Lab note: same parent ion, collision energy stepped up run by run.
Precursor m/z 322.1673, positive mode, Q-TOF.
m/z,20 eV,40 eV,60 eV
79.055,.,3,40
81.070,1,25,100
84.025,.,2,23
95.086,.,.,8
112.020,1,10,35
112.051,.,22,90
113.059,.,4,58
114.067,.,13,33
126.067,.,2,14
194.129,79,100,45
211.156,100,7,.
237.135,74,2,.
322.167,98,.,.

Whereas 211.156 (C10H19N4O+) is the most intense fragment under gentle conditions, 81.070 (C6H9+) prevails under harsh ones.
1. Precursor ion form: [M+H]+
2. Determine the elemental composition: C15H20FN5O2
3. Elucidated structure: Cn1c(CC2CCCCC2NC(=O)c2cc(F)c[nH]2)n[nH]c1=O
